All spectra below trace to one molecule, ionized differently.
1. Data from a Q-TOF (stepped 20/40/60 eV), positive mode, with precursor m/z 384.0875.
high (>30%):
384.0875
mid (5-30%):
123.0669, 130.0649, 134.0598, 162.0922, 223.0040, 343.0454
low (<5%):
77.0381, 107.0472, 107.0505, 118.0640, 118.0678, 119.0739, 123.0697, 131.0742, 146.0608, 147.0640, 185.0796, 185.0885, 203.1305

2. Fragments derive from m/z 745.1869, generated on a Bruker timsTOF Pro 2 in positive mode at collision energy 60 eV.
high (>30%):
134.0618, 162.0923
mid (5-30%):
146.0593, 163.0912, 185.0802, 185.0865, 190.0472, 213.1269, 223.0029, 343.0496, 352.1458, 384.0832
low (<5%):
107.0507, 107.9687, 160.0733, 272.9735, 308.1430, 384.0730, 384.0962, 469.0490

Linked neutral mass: 361.0983 from 384.0875 as [M+Na]+; 361.0988 from 745.1869 as [2M+Na]+
Formula: C18H19NO5S
Fragments: from the [2M+Na]+ precursor, 162.0923 C10H12NO+; 160.0733 C8H11NNaO+; 146.0593 C9H8NO+; 107.0507 C7H7O+
Smiles: c1cc(OC)ccc1N(CC=C)S(=O)(=O)c1cccc(C(=O)OC)c1
